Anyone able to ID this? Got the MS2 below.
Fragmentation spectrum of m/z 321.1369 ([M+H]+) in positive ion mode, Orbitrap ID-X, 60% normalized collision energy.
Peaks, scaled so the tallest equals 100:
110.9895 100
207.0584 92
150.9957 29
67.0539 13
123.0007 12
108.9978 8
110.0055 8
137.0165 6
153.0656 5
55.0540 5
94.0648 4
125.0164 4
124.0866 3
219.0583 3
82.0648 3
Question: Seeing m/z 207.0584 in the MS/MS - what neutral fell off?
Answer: C5H10N2O
Question: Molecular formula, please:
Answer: C15H20N4O2S
Question: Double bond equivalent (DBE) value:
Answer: 8
Question: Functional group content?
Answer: urea; piperidine; thiophene
Question: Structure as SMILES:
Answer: CC(C)NC(=O)N1CCCC(c2nnc(-c3cccs3)o2)C1
